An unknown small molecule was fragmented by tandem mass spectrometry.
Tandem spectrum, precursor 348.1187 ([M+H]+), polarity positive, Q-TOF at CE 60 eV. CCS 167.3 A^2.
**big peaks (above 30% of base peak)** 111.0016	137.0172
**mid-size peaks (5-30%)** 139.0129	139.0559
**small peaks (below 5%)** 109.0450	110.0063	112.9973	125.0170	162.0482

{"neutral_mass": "347.1104", "precursor_ion": "C17H19FN3O2S+", "fragments": "139.0559 C8H8FO+, 137.0172 C6H5N2S+", "formula": "C17H18FN3O2S", "rdbe": "10", "groups": "amide; methoxy; benzene ring; imidazole; thiazole; aryl fluoride", "name": "4-(3-fluoro-4-methoxyphenyl)-N-({imidazo[2,1-b][1,3]thiazol-6-yl}methyl)butanamide", "smiles": "COc1ccc(CCCC(=O)NCc2cn3ccsc3n2)cc1F"}
